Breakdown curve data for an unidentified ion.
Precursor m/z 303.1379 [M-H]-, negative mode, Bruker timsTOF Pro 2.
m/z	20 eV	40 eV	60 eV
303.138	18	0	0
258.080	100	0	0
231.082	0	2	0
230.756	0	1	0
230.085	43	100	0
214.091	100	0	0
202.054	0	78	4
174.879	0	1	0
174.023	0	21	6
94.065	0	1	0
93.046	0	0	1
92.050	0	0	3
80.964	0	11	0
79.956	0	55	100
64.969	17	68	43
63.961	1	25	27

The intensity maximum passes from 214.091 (C10H16NO2S-) at low energy to 79.956 (O3S-) at high energy.
fragments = 258.080 C11H16NO4S-; 230.085 C10H16NO3S-; 214.091 C10H16NO2S-; 202.054 C8H12NO3S-; 174.023 C6H8NO3S-; 79.956 O3S-; 64.969 HO2S-; 63.961 O2S-
formula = C13H24N2O4S
smiles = CN(C)S(=O)(=O)NC(C(=O)O)C(C1CCC1)C1CCC1
